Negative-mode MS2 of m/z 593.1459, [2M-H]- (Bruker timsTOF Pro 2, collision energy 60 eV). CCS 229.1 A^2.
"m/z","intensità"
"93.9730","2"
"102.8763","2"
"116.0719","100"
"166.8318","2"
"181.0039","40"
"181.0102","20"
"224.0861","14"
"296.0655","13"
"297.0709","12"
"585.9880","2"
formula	C14H16ClNO4
precursor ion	C28H31Cl2N2O8-
fragments	224.0861 C12H15ClNO-, 116.0719 C5H10NO2-
groups	carboxylic acid; amide; benzene ring; aryl chloride
smiles	CC(C)C(NC(=O)C1Cc2cc(Cl)ccc2O1)C(=O)O
name	(2S)-2-[(5-chloro-2,3-dihydro-1-benzofuran-2-yl)formamido]-3-methylbutanoic acid
